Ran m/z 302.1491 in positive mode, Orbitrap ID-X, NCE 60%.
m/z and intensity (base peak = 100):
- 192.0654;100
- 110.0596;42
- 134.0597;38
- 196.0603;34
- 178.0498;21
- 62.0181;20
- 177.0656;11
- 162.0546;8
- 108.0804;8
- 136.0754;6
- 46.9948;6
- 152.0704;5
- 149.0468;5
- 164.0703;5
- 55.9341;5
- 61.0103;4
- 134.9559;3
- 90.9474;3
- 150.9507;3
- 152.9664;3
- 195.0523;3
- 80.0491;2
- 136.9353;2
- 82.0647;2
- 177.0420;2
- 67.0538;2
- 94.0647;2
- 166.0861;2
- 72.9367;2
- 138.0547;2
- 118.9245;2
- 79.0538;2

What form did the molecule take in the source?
[M+H]+
Determine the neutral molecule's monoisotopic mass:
301.1426
Elemental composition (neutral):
C16H19N3O3
The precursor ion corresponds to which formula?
C16H20N3O3+
Which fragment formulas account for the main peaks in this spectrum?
192.0654 C10H10NO3+; 178.0498 C9H8NO3+; 177.0656 C9H9N2O2+; 134.0597 C8H8NO+; 110.0596 C6H8NO+
Can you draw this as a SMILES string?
COc1cc(=O)n2c(c1C(=O)NCCn1cccc1)CCC2
